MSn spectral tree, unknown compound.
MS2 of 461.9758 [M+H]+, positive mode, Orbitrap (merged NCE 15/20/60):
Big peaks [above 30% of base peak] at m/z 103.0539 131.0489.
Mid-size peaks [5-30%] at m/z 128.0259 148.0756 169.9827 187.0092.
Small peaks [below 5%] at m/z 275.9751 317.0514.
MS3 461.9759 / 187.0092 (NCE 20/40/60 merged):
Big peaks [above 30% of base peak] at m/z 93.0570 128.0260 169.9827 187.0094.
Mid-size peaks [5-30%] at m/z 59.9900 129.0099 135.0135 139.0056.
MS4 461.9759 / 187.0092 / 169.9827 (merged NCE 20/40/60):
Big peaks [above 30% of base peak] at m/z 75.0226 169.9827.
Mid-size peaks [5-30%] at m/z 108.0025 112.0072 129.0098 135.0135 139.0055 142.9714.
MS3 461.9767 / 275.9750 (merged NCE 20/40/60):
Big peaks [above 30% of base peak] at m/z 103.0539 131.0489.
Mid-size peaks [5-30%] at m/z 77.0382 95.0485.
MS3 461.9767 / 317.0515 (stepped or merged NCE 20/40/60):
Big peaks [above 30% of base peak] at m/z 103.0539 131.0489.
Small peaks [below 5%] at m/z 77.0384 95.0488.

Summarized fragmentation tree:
C18H16Cl4N3OS+, minus C11H8Cl3NO gives C7H8ClN2S+, minus H3N gives C7H5ClNS+
C18H16Cl4N3OS+, minus C7H7ClN2S gives C11H9Cl3NO+
{"formula": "C18H15Cl4N3OS", "class": "Cinnamic acids and derivatives / Cinnamic acid amides", "smiles": "C(=Cc1ccccc1)C(=O)NC(NC(=S)Nc1ccc(Cl)cc1)C(Cl)(Cl)Cl"}
